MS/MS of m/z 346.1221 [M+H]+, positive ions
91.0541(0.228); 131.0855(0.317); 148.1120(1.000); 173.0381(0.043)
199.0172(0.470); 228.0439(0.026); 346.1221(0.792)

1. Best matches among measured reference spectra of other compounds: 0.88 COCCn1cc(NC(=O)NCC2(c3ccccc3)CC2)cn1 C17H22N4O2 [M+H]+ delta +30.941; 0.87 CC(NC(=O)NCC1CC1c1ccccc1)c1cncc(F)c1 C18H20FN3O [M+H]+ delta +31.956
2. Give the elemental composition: C17H19N3O3S
3. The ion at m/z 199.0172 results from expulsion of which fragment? C10H13N
4. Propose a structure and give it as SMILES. CC1(c2ccccc2)CN(C(=O)Nc2ccc(S(C)(=O)=O)cn2)C1
5. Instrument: Orbitrap ID-X
6. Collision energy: NCE 20%
